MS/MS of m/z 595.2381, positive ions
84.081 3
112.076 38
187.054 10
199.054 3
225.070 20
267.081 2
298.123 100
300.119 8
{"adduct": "[2M+H]+", "formula": "C13H19N3O3S", "precursor_ion": "C26H39N6O6S2+", "fragments": "199.054 C8H11N2O2S+; 112.076 C6H10NO+; 84.081 C5H10N+", "smiles": "CN1CC(N(C)c2ccc(S(C)(=O)=O)cn2)CCC1=O", "instrument": "Bruker timsTOF Pro 2", "collision_energy": "60 eV", "ccs": "218.4"}
